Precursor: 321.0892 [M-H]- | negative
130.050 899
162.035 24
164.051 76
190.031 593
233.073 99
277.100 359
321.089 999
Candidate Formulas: C15H15FN2O5 (-0.1 ppm), C10H21F2O7P (-8.8 ppm), C23H14O2 (-9.0 ppm); 71 CHNOPSFCl formulas within 10 ppm
Formula: C15H15FN2O5
Precursor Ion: C15H14FN2O5-
Fragments: 277.100 C14H14FN2O3-; 190.031 C10H5FNO2-; 130.050 C5H8NO3-
Name: 4-(7-fluoro-2-oxo-1,2,3,4-tetrahydroquinoline-4-carbonyl)morpholine-2-carboxylic acid
Smiles: O=C1CC(C(=O)N2CCOC(C(=O)O)C2)c2ccc(F)cc2N1
Instrument: Bruker timsTOF Pro 2
Collision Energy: 20 eV
Ccs: 171.4
